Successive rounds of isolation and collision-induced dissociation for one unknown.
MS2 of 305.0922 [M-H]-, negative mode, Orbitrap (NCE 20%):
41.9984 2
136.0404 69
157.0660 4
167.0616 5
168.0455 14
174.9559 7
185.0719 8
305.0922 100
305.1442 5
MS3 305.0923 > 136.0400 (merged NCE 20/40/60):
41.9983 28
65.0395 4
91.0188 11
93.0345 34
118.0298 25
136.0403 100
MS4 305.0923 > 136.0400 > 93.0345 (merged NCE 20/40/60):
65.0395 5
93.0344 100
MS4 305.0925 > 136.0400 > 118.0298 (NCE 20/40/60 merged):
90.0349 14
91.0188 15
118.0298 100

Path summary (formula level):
C18H13N2O3- -(C11H7NO)-> C7H6NO2- -(CHNO)-> C6H5O-
C18H13N2O3- -(C11H7NO)-> C7H6NO2- -(H2O)-> C7H4NO-
{"formula": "C18H14N2O3", "class": "Naphthols and derivatives", "smiles": "O=C(NN=Cc1c(O)ccc2ccccc12)c1ccccc1O", "name": "HNASH"}
